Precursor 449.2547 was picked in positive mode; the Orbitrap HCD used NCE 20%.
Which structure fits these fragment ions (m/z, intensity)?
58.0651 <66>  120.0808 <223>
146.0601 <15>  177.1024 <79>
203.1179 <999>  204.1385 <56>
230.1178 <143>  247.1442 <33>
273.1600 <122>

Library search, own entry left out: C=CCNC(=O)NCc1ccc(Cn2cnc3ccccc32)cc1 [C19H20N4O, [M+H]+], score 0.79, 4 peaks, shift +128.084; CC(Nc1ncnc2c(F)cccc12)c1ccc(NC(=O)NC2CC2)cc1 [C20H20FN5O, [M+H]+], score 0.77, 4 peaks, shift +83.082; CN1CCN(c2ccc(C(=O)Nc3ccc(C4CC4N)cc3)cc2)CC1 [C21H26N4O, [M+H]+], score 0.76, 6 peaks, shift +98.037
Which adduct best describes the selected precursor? [M+H]+
Mass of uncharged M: 448.2474
Which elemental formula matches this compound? C26H32N4O3
Please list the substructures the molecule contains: urea; benzene ring; pyrrolidine
Which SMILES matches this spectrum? CC(NC(=O)N1CC(c2ccccc2)C2COCCC21)c1ccc(NC(=O)NC2CC2)cc1
